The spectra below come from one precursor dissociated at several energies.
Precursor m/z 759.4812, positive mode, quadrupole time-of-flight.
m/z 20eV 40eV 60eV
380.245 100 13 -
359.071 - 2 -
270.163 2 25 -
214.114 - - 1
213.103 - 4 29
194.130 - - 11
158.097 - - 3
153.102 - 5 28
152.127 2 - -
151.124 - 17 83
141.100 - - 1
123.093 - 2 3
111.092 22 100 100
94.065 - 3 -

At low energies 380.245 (C22H30N5O+) dominates the spectrum; 111.092 (C6H11N2+) does so at high energies.
Adduct	[2M+H]+
Fragments	380.245 C22H30N5O+; 213.103 C13H13N2O+; 194.130 C10H16N3O+; 153.102 C8H13N2O+; 151.124 C9H15N2+; 111.092 C6H11N2+
Formula	C22H29N5O
Smiles	CCC(NC(=O)N1CCCn2c(cc3ccccc32)C1)c1c(C)nn(C)c1C
